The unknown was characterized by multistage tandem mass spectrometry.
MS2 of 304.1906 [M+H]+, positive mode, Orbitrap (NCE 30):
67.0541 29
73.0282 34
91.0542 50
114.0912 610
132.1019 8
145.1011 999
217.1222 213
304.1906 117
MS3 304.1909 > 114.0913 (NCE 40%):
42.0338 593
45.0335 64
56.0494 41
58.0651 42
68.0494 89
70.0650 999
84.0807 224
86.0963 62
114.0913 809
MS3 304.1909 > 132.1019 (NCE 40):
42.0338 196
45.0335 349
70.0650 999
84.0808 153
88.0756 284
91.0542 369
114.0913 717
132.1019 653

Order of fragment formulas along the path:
C18H26NO3+ -(C12H14O2)-> C6H12NO+
C18H26NO3+ -(C12H12O)-> C6H14NO2+
{"formula": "C18H25NO3", "smiles": "O=C(OCCN1CCOCC1)C1(c2ccccc2)CCCC1", "name": "2-(4-morpholinyl)ethyl 1-phenylcyclopentanecarboxylate"}
